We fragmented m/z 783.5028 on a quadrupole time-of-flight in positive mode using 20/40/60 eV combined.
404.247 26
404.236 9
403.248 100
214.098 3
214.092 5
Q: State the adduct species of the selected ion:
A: [2M+Na]+
Q: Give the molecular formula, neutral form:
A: C23H32N4O
Q: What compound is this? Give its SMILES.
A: CCC(c1ccccc1)C1CCCN1C(=O)NCCc1cn2c(n1)CCCC2
Q: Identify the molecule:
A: N-(2-{5H,6H,7H,8H-imidazo[1,2-a]pyridin-2-yl}ethyl)-2-(1-phenylpropyl)pyrrolidine-1-carboxamide
